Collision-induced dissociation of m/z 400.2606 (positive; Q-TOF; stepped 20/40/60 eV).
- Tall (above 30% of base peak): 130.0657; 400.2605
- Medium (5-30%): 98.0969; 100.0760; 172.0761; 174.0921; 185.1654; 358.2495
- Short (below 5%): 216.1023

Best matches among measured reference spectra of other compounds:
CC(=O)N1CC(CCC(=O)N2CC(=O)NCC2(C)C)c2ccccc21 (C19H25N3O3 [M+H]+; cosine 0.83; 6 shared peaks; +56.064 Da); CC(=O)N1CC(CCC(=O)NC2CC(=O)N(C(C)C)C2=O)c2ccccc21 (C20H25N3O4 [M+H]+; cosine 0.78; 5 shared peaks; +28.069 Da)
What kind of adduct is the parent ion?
[M+H]+
Monoisotopic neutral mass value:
399.2522
Formula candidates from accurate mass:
C16H33N9OS (+1.1 ppm), C23H33N3O3 (+2.8 ppm), C21H30FN7 (-3.4 ppm), C18H39FNO5P (-4.2 ppm), C15H37N5O5S (+4.5 ppm); 44 CHNOPSFCl formulas within 10 ppm
Determine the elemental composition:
C23H33N3O3
Formula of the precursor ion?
C23H34N3O3+
Which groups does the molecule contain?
amide; tertiary amine; benzene ring; piperidine; morpholine
Suggested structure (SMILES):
CC(=O)N1CC(CCC(=O)N2CCCC(CN3CCOCC3)C2)c2ccccc21
Compound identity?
3-(1-acetyl-2,3-dihydro-1H-indol-3-yl)-1-{3-[(morpholin-4-yl)methyl]piperidin-1-yl}propan-1-one
